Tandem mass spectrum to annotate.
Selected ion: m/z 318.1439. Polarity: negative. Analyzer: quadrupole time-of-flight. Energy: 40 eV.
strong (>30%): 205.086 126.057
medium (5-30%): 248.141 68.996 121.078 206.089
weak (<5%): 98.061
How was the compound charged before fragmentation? [M-H]-. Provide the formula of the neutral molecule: C14H20F3N3O2. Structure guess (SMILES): CC(C)C(NC(=O)c1cc(C2CC2)n(C)n1)C(O)C(F)(F)F.
